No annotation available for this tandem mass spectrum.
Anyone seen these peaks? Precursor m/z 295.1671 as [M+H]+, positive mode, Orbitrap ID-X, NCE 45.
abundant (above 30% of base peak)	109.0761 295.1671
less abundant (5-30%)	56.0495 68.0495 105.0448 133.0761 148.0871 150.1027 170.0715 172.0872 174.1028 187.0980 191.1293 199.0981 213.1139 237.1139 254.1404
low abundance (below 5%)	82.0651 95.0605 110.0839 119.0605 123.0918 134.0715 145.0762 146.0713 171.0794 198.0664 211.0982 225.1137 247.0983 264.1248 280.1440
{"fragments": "199.0981 C11H11N4+; 187.0980 C10H11N4+; 172.0872 C10H10N3+; 171.0794 C10H9N3+; 170.0715 C10H8N3+; 109.0761 C6H9N2+; 105.0448 C6H5N2+", "formula": "C16H18N6", "smiles": "c1c(C)nc(-c2cccnc2)nc1Nc1c(C)nn(C)c1C"}
